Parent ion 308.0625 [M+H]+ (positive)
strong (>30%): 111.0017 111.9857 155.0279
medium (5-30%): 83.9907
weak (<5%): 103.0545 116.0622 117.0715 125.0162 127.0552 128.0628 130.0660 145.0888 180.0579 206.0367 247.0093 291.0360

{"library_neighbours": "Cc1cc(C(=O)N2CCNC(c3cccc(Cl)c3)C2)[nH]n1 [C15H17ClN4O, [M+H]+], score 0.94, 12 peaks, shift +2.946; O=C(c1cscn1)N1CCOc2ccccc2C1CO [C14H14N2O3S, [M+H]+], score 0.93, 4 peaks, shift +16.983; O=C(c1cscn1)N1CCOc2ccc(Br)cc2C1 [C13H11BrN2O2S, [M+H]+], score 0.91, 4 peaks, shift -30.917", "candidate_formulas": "C9H17ClF2NO4P (+0.1 ppm), C14H14ClN3OS (+2.0 ppm), C12H13N5OS2 (-3.0 ppm), C10H18N3O2PS2 (-8.4 ppm); 67 CHNOPSFCl formulas within 10 ppm", "formula": "C14H14ClN3OS", "rdbe": "9", "smiles": "O=C(c1cscn1)N1CCNCC1c1cccc(Cl)c1", "instrument": "Bruker timsTOF Pro 2", "collision_energy": "40 eV", "ccs": "174.0"}
